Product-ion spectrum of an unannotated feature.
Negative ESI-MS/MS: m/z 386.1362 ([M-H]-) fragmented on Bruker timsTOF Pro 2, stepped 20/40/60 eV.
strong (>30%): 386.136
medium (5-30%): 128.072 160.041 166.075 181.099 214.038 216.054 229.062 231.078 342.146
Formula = C19H21N3O6
Smiles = CN(CC(=O)N1CCCC(C(=O)O)C1)C(=O)c1ccc2c(c1)C(=O)N(C)C2=O
